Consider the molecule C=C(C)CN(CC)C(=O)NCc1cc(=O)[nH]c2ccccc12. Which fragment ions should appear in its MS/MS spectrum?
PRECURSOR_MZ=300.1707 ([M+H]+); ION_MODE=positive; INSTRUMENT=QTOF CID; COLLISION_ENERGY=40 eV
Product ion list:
72.081 / 6
85.089 / 5
98.061 / 3
98.097 / 8
100.112 / 100
103.055 / 2
126.092 / 4
128.050 / 2
130.066 / 61
140.050 / 7
155.061 / 7
158.061 / 12
159.068 / 7
173.071 / 9
183.056 / 24
201.067 / 68
CCS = 173.8
